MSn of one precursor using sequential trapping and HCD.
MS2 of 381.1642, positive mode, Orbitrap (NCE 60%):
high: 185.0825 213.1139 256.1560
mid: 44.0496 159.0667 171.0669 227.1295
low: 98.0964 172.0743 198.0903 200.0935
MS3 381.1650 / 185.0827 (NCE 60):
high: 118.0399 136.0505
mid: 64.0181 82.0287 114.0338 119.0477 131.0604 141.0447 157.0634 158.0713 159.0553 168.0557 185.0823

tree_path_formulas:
C17H20F3N6O+, minus C7H11F3N2O gives C10H9N4+
- What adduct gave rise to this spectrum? [M+H]+
- Determine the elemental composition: C17H19F3N6O
- Structure, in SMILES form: CCC1CN(C(=O)NCC(F)(F)F)CC1c1cnc2cnc3[nH]ccc3n12
- Identified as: Upadacitinib
